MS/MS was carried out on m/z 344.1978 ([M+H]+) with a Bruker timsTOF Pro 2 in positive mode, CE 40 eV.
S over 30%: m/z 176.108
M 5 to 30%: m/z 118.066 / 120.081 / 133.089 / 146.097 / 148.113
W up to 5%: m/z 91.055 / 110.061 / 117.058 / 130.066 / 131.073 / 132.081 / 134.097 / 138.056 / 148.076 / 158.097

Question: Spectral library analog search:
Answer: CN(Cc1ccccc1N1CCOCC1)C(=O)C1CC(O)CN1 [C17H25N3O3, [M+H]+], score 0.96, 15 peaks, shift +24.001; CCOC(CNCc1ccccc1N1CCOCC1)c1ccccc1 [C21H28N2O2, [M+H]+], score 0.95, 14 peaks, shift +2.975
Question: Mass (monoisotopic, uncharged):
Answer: 343.1896
Question: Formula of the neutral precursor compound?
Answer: C19H25N3O3
Question: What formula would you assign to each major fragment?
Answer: 176.108 C11H14NO+, 148.113 C10H14N+, 146.097 C10H12N+
Question: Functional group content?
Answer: amide; aniline nitrogen; benzene ring; morpholine
Question: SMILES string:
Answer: Cc1noc(C)c1CC(=O)N(C)Cc1ccccc1N1CCOCC1
